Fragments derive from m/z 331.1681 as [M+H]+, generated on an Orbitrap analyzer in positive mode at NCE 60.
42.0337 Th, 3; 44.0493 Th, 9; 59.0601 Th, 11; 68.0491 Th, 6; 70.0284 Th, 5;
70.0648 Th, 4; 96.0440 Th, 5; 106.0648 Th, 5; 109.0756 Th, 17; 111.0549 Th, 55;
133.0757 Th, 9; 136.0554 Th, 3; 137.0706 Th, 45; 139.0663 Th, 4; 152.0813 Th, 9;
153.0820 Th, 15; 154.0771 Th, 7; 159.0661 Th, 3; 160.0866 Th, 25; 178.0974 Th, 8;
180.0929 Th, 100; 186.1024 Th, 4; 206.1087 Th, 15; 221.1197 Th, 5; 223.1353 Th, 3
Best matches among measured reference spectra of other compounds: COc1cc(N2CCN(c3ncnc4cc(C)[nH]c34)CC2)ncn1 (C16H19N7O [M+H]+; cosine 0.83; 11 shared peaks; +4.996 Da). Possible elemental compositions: C8H21ClF2N10 (+0.3 ppm), C16H19FN6O (+1.2 ppm), C15H24ClFN4O (-4.4 ppm); 24 CHNOPSFCl formulas within 5 ppm. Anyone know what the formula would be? C16H19FN6O. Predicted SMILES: Cn1cnc(N2CCN(c3ncnc(C4CC4)c3F)CC2)cc1=O.
